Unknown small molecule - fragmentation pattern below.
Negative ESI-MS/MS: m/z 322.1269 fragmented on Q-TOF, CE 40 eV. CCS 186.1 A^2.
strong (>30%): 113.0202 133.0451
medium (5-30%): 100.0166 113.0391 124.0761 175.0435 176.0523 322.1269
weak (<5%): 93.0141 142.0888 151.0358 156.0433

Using [M-H]-, the arithmetic 322.1269 + 1.0073 gives 323.1342 Da for M.
Of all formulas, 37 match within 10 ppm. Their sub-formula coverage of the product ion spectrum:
C10H19F2N7OS +0.6 ppm, 95%
C17H19F2NO3 +2.7 ppm, 98%
C10H16F3N7O2 +7.5 ppm, 93%
Selected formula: C17H19F2NO3 (error +2.7 ppm, RDBE 8).
Top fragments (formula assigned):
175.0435 C10H6FNO-, loss of C7H12FO2
133.0451 C9H6F-, loss of C8H12FNO3
124.0761 C7H10NO-, loss of C10H8F2O2
113.0391 C9H5-, loss of C8H13F2NO3
113.0202 C6H3F2-, loss of C11H15NO3
Product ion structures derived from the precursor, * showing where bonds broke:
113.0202 *c1cccc(F)c1F
Structure: C1(c2cccc(F)c2F)CC1C(=O)NC1CCC(C(=O)O)CC1 (C17H19F2NO3).
